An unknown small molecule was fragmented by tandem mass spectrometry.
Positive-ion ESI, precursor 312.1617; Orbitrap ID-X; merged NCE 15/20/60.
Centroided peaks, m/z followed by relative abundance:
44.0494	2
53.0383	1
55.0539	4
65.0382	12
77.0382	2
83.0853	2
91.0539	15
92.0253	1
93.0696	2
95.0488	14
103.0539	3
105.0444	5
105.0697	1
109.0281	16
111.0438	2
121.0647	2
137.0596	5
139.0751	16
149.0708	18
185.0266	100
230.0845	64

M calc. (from [M+H]+): 312.1617 - 1.0073 = 311.1544 Da
Against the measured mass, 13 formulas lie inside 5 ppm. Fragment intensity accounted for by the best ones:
C14H27F2NS2 -2.8 ppm, 60%
C16H25NO3S -3.5 ppm, 92%
C14H19F2N5O -4.3 ppm, 86%
The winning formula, C16H25NO3S, shows a -3.5 ppm deviation and RDBE 5.
Peak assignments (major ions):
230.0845 C10H16NO3S+, loss of C6H10
185.0266 C8H9O3S+, loss of C8H17N
95.0488 C6H7O+, loss of C10H19NO2S
91.0539 C7H7+, loss of C9H19NO3S
65.0382 C5H5+, loss of C11H21NO3S
55.0539 C4H7+, loss of C12H19NO3S
Cleavage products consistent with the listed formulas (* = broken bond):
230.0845 *N(CC)S(=O)(=O)c1ccc(OCC)cc1
185.0266 *S(=O)(=O)c1ccc(OCC)cc1
95.0488 *Oc1ccc(*)cc1
What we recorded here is cyclohexyl[(4-ethoxyphenyl)sulfonyl]ethylamine, with formula C16H25NO3S and SMILES CCOc1ccc(S(=O)(=O)N(CC)C2CCCCC2)cc1.
